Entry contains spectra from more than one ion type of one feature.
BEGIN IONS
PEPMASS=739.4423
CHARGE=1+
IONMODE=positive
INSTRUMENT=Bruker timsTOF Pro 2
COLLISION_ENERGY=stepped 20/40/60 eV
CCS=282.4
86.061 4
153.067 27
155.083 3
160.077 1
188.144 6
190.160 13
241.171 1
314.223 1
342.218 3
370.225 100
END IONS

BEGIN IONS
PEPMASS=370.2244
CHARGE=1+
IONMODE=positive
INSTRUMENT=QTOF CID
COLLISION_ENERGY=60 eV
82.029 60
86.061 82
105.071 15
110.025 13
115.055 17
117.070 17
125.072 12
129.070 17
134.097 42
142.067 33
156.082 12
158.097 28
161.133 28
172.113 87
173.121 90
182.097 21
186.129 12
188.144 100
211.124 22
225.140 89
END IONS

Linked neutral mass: 369.2175 from 739.4423 as [2M+H]+, 369.2171 from 370.2244 as [M+H]+
Q: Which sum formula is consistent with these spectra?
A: C20H27N5O2
Q: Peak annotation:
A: from the [2M+H]+ precursor, 370.225 C20H28N5O2+, 190.160 C13H20N+, 188.144 C13H18N+, 86.061 C4H8NO+
Q: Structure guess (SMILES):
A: CN(C)C(=O)Cn1cc(C(=O)N2CCc3ccc(C(C)(C)C)cc3C2)nn1
Q: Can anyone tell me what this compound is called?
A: 2-[4-(7-tert-butyl-1,2,3,4-tetrahydroisoquinoline-2-carbonyl)-1H-1,2,3-triazol-1-yl]-N,N-dimethylacetamide
